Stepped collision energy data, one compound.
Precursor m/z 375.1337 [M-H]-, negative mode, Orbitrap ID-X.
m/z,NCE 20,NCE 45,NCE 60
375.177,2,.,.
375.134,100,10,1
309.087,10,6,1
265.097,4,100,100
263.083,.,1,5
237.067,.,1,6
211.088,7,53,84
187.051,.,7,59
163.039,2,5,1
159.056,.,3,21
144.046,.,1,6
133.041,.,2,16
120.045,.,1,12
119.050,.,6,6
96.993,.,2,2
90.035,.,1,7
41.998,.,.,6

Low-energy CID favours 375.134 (C22H19N2O4-), whereas high-energy CID favours 265.097 (C16H13N2O2-).
Question: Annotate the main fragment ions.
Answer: 265.097 C16H13N2O2-, 211.088 C13H11N2O-, 159.056 C9H7N2O-, 133.041 C7H5N2O-, 120.045 C7H6NO-
Question: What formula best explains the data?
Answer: C22H20N2O4
Question: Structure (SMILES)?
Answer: O=C(Nc1cccc(NC(=O)C2C3CC4OC(=O)C2C4C3)c1)c1ccccc1
